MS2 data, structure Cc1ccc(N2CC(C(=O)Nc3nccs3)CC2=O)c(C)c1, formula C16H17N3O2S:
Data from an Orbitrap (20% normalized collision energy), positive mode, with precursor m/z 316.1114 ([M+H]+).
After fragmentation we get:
(183.0221) 100 C7H7N2O2S+, (134.0959) 84 C9H12N+, (316.1118) 7 C16H18N3O2S+, (216.1019) 6 C13H14NO2+, (155.0270) 3 C6H7N2OS+
